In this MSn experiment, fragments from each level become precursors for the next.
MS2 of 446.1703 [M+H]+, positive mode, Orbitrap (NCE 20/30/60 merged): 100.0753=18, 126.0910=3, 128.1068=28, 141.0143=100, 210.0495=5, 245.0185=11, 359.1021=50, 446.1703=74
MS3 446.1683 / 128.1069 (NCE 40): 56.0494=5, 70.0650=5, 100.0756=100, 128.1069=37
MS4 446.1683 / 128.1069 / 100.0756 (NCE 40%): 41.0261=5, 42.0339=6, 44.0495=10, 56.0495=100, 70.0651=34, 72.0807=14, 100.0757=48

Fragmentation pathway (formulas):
C23H26F2N3O2S+, minus C16H12F2N2OS gives C7H14NO+, minus C2H4 gives C5H10NO+
What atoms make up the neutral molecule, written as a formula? C23H25F2N3O2S. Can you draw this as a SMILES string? Cc1ccc(C)c2sc(N(CCCN3CCOCC3)C(=O)c3ccc(F)cc3F)nc12.
